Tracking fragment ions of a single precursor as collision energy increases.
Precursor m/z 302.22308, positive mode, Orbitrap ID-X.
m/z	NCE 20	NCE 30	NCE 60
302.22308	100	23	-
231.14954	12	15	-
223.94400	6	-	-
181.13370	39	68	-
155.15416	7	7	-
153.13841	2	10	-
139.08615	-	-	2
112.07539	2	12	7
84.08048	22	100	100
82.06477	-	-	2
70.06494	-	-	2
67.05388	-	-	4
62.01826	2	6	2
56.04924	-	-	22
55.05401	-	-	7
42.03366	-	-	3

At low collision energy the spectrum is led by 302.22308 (C18H28N3O+); at high energy, 84.08048 (C5H10N+) takes over.
{"adduct": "[M+H]+", "fragments": "231.14954 C14H19N2O+, 181.13370 C10H17N2O+, 153.13841 C9H17N2+, 112.07539 C6H10NO+, 84.08048 C5H10N+, 56.04924 C3H6N+", "formula": "C18H27N3O", "smiles": "Cc1ccc(C)c(NC(=O)N2CCCC(N3CCCC3)C2)c1"}
